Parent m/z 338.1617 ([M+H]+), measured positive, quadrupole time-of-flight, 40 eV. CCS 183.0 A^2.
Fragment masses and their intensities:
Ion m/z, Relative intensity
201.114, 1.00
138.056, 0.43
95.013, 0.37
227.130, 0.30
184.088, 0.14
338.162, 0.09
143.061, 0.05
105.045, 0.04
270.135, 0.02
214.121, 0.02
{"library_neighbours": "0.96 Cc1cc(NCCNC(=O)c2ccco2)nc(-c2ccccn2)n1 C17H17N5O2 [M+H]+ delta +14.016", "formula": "C18H19N5O2", "fragments": "201.114 C11H13N4+; 138.056 C7H8NO2+; 95.013 C5H3O2+", "groups": "amide, pyridine, furan, pyrimidine", "smiles": "Cc1nc(-c2ccccn2)nc(NCCNC(=O)c2ccco2)c1C"}
